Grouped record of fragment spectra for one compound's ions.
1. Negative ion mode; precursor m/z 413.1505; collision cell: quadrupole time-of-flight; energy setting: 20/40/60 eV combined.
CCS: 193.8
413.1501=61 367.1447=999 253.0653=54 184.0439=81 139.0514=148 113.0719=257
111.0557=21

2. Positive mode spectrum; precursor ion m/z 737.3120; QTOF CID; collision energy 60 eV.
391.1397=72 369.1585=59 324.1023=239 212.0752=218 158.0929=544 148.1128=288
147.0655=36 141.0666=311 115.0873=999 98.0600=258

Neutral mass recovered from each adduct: 368.1523 from 413.1505 as [M+HCOO]-, 368.1524 from 737.3120 as [2M+H]+.
{"formula": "C16H24N4O4S", "fragments": "from the [M+HCOO]- precursor, 367.1447 C16H23N4O4S-, 253.0653 C11H13N2O3S-, 184.0439 C8H10NO2S-, 139.0514 C6H7N2O2-, 113.0719 C5H9N2O-", "name": "1-{1-[4-(dimethylsulfamoyl)phenyl]ethyl}-3-{[(2S)-5-oxopyrrolidin-2-yl]methyl}urea", "smiles": "CC(NC(=O)NCC1CCC(=O)N1)c1ccc(S(=O)(=O)N(C)C)cc1"}
